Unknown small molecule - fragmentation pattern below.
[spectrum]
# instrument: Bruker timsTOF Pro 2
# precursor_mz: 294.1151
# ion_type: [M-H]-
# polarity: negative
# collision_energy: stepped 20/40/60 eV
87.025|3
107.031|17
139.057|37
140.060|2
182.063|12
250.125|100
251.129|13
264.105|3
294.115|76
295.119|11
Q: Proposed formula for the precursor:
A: C15H17FNO4-
Q: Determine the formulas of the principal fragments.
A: 250.125 C14H17FNO2-; 182.063 C9H9FNO2-; 139.057 C8H8FO-; 107.031 C7H4F-; 87.025 C7H3-
Q: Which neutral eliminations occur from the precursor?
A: CO2 (carbon dioxide) to 250.125
Q: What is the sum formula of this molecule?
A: C15H18FNO4
Q: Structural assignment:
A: COCc1cc(C(=O)N2CCC(C)(C(=O)O)C2)ccc1F
